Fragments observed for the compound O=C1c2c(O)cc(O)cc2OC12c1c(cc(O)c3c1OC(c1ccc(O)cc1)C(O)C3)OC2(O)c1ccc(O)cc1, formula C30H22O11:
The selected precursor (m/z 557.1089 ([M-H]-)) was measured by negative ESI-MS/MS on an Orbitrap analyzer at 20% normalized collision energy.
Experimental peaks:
125.0246 = 0.02
151.0036 = 1.00 <C7H3O4->
169.0140 = 0.05
183.1024 = 0.04
283.0234 = 0.04 <C15H7O6->
299.0544 = 0.23 <C16H11O6->
311.0544 = 0.11 <C17H11O6->
404.0885 = 0.03 <C23H16O7->
405.0952 = 0.19 <C23H17O7->
437.0851 = 0.20 <C23H17O9->
539.0954 = 0.04 <C30H19O10->
557.1061 = 0.32 <C30H21O11->
